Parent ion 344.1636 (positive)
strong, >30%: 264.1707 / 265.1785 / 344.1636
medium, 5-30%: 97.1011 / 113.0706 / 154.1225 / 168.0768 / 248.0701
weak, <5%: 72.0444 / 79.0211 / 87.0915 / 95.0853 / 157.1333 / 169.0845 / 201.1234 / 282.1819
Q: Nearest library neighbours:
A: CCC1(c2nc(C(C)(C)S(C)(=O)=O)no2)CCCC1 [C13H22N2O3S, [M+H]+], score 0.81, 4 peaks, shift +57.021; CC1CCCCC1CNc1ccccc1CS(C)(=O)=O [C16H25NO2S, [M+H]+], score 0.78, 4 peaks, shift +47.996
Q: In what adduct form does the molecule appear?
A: [M+H]+
Q: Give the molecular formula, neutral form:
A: C15H25N3O4S
Q: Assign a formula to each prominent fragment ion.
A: 265.1785 C14H23N3O2+; 264.1707 C14H22N3O2+; 154.1225 C9H16NO+
Q: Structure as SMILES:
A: CN(CC1CCCCC1)C(=O)c1nnc(C(C)(C)S(C)(=O)=O)o1
Q: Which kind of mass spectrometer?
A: Orbitrap ID-X
Q: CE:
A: 20% (normalized)
